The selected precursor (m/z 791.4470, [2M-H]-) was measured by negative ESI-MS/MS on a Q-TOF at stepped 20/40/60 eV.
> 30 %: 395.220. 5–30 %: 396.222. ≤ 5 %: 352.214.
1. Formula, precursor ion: C42H55N12O4-
2. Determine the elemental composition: C21H28N6O2
3. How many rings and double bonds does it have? 11
4. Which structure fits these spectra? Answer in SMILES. NC(=O)c1cc(C2CCCN(C(=O)c3ccc(N4CCCCCC4)nc3)C2)[nH]n1
